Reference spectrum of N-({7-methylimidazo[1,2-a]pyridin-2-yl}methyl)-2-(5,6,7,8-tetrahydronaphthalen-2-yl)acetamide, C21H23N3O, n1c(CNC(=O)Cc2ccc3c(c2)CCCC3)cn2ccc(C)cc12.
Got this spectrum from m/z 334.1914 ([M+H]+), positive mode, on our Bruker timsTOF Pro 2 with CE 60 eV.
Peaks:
MZ           INTENSITY    assignment
--------------------------------------
145.076      1000         C9H9N2+
119.061      701          C7H7N2+
92.050       174
117.070      103          C9H9+
130.078      57           C10H10+
105.070      50           C8H9+
91.055       44           C7H7+
115.055      33           C9H7+
129.070      22           C10H9+
CCS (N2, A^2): 190.9
